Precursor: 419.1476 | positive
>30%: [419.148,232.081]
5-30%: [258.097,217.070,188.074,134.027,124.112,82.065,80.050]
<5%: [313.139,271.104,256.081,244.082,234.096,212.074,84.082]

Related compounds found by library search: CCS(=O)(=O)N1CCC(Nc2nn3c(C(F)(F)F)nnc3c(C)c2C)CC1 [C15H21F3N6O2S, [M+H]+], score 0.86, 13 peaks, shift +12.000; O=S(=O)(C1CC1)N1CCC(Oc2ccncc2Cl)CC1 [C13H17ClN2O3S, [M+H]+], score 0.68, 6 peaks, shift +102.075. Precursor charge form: [M+H]+. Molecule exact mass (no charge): 418.1399. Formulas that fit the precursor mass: C20H31ClO3S2 (0.0 ppm), C16H21F3N6O2S (+1.1 ppm), C11H28ClN8O3PS (-6.7 ppm), C21H21ClF2N4O (+7.5 ppm); 194 CHNOPSFCl formulas within 10 ppm. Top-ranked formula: C16H21F3N6O2S. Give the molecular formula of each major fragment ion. 258.097 C10H11F3N5+; 232.081 C8H9F3N5+; 217.070 C8H8F3N4+. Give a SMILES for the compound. Cc1c(NC2CCN(S(=O)(=O)C3CC3)CC2)nn2c(C(F)(F)F)nnc2c1C. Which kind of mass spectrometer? Bruker timsTOF Pro 2. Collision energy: 40 eV. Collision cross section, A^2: 190.8.
